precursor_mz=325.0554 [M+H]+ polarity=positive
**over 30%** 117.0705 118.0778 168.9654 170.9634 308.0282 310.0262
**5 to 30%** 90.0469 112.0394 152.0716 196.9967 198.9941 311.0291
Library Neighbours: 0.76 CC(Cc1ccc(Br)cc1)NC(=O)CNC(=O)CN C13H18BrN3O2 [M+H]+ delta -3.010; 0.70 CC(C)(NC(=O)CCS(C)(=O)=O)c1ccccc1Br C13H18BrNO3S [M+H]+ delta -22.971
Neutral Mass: 324.0473
Formula: C14H17BrN2O2
Fragments: 308.0282 C14H15BrNO2+; 168.9654 C7H6Br+; 117.0705 C9H9+
Smiles: CC(CNC(=O)C1CC1C(N)=O)c1ccc(Br)cc1
Instrument: Bruker timsTOF Pro 2
Collision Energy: stepped 20/40/60 eV
Ccs: 168.0
